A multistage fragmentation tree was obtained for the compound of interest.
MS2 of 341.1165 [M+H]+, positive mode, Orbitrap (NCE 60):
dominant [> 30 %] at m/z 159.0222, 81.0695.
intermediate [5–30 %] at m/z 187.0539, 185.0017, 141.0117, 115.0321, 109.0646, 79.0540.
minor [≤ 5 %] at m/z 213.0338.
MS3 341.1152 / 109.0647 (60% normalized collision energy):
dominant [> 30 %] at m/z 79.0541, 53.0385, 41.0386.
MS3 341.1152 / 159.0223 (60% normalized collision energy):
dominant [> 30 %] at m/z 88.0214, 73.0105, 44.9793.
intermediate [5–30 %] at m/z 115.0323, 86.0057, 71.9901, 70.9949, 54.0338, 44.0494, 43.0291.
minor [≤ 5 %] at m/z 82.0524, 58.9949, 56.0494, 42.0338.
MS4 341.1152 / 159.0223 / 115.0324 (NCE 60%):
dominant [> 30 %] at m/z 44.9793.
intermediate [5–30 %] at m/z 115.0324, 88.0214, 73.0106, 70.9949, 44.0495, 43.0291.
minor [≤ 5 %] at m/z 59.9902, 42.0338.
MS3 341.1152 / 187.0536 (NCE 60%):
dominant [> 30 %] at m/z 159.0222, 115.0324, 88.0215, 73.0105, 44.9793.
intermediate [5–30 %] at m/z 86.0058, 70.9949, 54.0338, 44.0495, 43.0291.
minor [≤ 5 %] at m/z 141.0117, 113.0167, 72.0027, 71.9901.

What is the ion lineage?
C15H21N2O5S+, minus C8H12N2O4S gives C7H9O+
C15H21N2O5S+, minus C10H14O3 gives C5H7N2O2S+, minus CO2 gives C4H7N2S+
C15H21N2O5S+, minus C8H10O3 gives C7H11N2O2S+
Q: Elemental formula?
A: C15H20N2O5S
Q: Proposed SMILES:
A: CCOC(=O)c1sc(NC(=O)C2CCCCC2C(=O)O)nc1C
